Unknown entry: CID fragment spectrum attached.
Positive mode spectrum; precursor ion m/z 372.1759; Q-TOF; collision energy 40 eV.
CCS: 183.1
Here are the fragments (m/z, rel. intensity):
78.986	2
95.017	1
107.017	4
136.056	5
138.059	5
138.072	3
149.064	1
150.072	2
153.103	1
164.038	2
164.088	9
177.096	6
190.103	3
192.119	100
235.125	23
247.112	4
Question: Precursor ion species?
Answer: [M+H]+
Question: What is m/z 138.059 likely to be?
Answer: C4H12NO2S+
Question: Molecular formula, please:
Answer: C17H26FN3O3S
Question: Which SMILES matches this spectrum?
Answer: Cc1cc(F)ccc1N1CCCC(NC(=O)N(C)CCS(C)(=O)=O)C1
Question: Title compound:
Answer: 1-[1-(4-fluoro-2-methylphenyl)piperidin-3-yl]-3-(2-methanesulfonylethyl)-3-methylurea
